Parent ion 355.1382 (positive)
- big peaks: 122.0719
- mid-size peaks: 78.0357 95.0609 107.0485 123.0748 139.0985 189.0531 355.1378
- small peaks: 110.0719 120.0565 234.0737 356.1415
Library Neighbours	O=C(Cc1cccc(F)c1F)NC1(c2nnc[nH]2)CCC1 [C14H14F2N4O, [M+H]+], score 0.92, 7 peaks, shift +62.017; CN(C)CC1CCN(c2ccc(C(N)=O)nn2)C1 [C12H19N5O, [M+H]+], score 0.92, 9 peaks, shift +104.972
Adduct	[M+H]+
Formula	C16H17F3N4O2
Fragments	189.0531 C9H8F3O+; 107.0485 C7H7O+
Smiles	O=C(Cc1cccc(OCC(F)(F)F)c1)NC1(c2nnc[nH]2)CCC1
Instrument	Bruker timsTOF Pro 2
Collision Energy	stepped 20/40/60 eV
Ccs	179.1
